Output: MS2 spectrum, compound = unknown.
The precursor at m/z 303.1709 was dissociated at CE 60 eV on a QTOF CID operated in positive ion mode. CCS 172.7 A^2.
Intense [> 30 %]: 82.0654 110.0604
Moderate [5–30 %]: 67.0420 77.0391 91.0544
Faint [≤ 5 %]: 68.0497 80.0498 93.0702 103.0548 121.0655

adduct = [M+H]+
neutral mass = 302.1630
formula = C17H22N2O3
rdbe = 8
smiles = O=C(NC1CC(=O)N(CCOc2ccccc2)C1)C1CCC1
name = N-[5-oxo-1-(2-phenoxyethyl)pyrrolidin-3-yl]cyclobutanecarboxamide
